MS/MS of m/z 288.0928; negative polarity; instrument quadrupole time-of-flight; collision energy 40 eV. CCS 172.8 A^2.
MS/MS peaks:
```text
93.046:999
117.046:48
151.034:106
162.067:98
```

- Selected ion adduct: [M-H]-
- Calc. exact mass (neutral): 289.0997
- What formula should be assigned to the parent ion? C13H14N5OS-
- Fragment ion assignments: 162.067 C8H8N3O-; 151.034 C7H7N2S-; 93.046 C5H5N2-
- If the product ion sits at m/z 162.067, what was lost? C5H6N2S
- What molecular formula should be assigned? C13H15N5OS
- Can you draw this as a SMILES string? Cc1cc(C(=O)NC2CCc3nc(N)sc3C2)cnn1
